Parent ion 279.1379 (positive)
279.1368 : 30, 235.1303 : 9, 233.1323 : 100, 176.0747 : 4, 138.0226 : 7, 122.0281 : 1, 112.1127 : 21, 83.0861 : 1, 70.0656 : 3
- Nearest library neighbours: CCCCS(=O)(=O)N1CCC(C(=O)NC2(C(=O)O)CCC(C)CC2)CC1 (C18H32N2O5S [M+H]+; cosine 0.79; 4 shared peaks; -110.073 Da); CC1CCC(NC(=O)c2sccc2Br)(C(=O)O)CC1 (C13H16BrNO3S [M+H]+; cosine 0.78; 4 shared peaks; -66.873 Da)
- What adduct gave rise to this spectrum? [M+H]+
- Candidate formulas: C11H22N2O4S (+2.1 ppm), C16H19FO3 (-4.3 ppm), C12H23O5P (+8.3 ppm); 22 CHNOPSFCl formulas within 10 ppm
- What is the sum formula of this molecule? C11H22N2O4S
- SMILES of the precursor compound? CCC1CCN(S(=O)(=O)N(C)C(C)C(=O)O)CC1
- MS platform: Bruker timsTOF Pro 2
- CE: 20 eV
- CCS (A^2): 156.4
